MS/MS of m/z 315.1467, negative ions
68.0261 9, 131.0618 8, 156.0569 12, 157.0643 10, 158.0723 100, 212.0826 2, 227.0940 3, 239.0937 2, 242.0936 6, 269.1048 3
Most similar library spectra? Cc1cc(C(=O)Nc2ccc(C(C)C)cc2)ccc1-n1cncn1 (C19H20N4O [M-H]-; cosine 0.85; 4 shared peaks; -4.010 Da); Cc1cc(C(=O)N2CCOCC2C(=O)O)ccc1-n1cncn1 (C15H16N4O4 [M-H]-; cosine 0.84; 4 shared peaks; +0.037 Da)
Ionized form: [M-H]-
Neutral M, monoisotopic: 316.1535
Best-fit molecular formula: C16H20N4O3
For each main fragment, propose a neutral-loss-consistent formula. 158.0723 C9H8N3-, 156.0569 C9H6N3-, 68.0261 C2H2N3-
Which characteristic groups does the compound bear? amide, benzene ring
Identified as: rac-N-[(3R,4S)-4-ethoxyoxolan-3-yl]-3-methyl-4-(1H-1,2,4-triazol-1-yl)benzamide
Structure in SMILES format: CCOC1COCC1NC(=O)c1ccc(-n2cncn2)c(C)c1
Instrument: Bruker timsTOF Pro 2
CE: 40 eV
Collision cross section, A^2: 183.3
